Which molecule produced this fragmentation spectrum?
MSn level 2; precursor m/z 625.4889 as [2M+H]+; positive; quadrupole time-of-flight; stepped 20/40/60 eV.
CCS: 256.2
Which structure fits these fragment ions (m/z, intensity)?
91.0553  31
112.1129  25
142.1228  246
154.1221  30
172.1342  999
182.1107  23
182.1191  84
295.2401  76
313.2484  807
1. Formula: C17H32N2O3
2. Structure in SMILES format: CC1CCCC(C)N1C(=O)COC(=O)CC(CN)CC(C)C
3. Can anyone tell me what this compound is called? 2-(2,6-dimethylpiperidin-1-yl)-2-oxoethyl (3S)-3-(aminomethyl)-5-methylhexanoate
